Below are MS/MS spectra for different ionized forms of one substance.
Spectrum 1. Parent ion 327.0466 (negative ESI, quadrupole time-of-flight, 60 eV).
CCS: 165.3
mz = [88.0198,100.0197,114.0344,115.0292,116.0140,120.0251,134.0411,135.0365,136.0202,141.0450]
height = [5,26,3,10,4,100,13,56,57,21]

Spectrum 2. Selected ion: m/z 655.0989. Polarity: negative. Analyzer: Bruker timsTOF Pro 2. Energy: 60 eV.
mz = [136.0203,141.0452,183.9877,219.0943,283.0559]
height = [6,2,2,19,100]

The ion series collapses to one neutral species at 328.0539 from 327.0466 as [M-H]-; 328.0531 from 655.0989 as [2M-H]-.
{"formula": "C13H13FN2O5S", "fragments": "from the [M-H]- precursor, 120.0251 C7H3FN-; 100.0197 C7H2N-", "smiles": "N#Cc1ccc(S(=O)(=O)N2CCOCC2CC(=O)O)cc1F"}
